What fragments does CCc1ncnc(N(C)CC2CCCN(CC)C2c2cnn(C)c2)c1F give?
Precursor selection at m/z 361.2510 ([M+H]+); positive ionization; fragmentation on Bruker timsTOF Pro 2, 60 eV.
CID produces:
71.030 ... 2, 80.050 ... 4 [C5H6N+], 94.065 ... 3, 95.061 ... 19 [C5H7N2+], 98.041 ... 2,
100.056 ... 3, 108.081 ... 2 [C7H10N+], 112.044 ... 6 [C5H5FN2+], 125.052 ... 16 [C6H6FN2+], 126.059 ... 6 [C6H7FN2+],
127.067 ... 18 [C6H8FN2+], 133.064 ... 2, 135.092 ... 4 [C8H11N2+], 139.068 ... 4 [C7H8FN2+], 140.075 ... 7,
141.083 ... 8, 142.079 ... 3 [C6H9FN3+], 148.090 ... 2 [C8H10N3+], 153.071 ... 45, 168.094 ... 100 [C8H11FN3+]
